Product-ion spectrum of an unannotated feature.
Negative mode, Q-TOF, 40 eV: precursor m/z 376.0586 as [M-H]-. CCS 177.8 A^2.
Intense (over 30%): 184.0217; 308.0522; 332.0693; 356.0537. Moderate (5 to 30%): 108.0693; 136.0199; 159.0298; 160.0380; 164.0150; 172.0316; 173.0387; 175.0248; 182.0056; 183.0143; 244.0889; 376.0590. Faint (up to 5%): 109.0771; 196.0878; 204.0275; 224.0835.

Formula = C14H14F3N3O4S
Groups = carboxylic acid, aniline nitrogen, sulfonamide, benzene ring, pyrazole, trifluoromethyl
Smiles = Cc1nn(C)c(C)c1S(=O)(=O)Nc1ccc(C(=O)O)c(C(F)(F)F)c1
